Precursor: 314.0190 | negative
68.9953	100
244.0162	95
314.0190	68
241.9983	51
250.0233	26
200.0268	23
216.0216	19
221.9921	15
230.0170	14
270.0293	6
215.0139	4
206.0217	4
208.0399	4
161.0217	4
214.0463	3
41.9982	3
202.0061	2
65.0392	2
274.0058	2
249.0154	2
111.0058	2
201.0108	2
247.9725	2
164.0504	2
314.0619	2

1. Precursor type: [M-H]-
2. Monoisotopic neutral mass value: 315.0274
3. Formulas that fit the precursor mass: C10H16ClFNO3PS (+0.5 ppm), C7H14ClF4N3S2 (+2.8 ppm), C14H9ClF3NO2 (-3.5 ppm); 44 CHNOPSFCl formulas within 5 ppm
4. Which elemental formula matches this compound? C14H9ClF3NO2
5. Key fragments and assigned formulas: 250.0233 C13H7ClF2N-, 244.0162 C13H7ClNO2-, 241.9983 C11H4ClF3N-, 230.0170 C13H6ClFN-, 221.9921 C11H3ClF2N-, 216.0216 C12H7ClNO-, 200.0268 C12H7ClN-, 68.9953 CF3-
6. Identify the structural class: Organoheterocyclic compounds / Benzoxazines
7. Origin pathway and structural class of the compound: Alkaloids > Tryptophan alkaloids
8. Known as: efavirenz
9. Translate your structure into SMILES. O=C1Nc2ccc(Cl)cc2C(C#CC2CC2)(C(F)(F)F)O1
10. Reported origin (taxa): Stachybotrys chartarum
11. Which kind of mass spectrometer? Orbitrap ID-X, MSn scans merged into one pseudo-MS2
12. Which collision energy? merged NCE 20/30/40/60
